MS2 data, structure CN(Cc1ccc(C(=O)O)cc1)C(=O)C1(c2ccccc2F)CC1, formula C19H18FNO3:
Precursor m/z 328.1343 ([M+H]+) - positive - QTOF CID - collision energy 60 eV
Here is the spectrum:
strong (>30%): 107.049
medium (5-30%): 77.039 109.045 135.044 115.055 79.054
weak (<5%): 133.045 135.062
CCS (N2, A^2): 175.1
